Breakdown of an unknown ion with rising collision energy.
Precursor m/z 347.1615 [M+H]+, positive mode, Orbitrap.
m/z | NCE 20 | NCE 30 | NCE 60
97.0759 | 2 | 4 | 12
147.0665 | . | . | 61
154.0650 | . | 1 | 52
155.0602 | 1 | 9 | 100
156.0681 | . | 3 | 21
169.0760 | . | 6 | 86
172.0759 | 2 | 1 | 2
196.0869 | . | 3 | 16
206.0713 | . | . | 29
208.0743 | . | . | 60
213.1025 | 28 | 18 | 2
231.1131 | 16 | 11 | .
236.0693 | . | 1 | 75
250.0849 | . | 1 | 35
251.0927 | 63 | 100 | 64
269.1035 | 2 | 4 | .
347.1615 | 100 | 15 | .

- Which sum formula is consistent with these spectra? C19H18N6O
- What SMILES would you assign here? Cc1cc(C)n(Cc2cccc(C(=O)Nc3cn4cccnc4n3)c2)n1
